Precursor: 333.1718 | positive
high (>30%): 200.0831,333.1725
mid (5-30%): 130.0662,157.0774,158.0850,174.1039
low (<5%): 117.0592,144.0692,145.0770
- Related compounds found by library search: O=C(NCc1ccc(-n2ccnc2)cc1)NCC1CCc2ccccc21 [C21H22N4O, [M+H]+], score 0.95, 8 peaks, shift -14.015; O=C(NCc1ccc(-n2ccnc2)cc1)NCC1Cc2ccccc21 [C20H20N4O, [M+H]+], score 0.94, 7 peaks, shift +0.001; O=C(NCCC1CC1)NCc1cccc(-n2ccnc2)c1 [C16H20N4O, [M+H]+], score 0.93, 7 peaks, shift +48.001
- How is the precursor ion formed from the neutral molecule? [M+H]+
- Which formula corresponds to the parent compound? C20H20N4O
- Annotated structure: C1c2ccccc2CC1NC(=O)NCc1ccc(-n2ccnc2)cc1
- Instrument: Bruker timsTOF Pro 2
- Energy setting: 20/40/60 eV combined
- Collision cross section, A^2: 197.6
